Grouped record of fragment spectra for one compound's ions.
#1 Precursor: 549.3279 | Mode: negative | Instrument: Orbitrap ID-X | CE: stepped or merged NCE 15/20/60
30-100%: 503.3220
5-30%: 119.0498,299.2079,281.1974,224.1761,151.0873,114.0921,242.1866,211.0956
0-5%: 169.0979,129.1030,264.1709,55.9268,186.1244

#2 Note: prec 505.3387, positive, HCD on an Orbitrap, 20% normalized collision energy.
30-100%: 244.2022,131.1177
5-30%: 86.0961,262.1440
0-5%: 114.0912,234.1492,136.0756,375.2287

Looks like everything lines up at 504.3297 from 549.3279 as [M+HCOO]-; 504.3314 from 505.3387 as [M+H]+ neutral.
Q: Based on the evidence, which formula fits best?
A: C27H44N4O5
Q: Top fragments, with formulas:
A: from the [M+HCOO]- precursor, 503.3220 C27H43N4O5-; 299.2079 C14H27N4O3-; 224.1761 C12H22N3O-; 151.0873 C8H11N2O-; 119.0498 C8H7O-
Q: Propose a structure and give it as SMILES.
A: C(CCCNC(=O)C(NC(=O)C(Cc1ccc(O)cc1)NC(=O)CCCCC)C(C)CC)CC(N)=O
Q: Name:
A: dihexa
